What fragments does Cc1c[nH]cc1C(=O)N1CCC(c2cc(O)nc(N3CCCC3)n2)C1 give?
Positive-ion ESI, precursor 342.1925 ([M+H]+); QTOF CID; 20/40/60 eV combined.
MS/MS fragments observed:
strong (>30%): 108.0451 235.1562 342.1926
medium (5-30%): 110.0605 204.1142 206.1298
weak (<5%): 80.0501 97.0763 140.0833 192.1138 218.1296
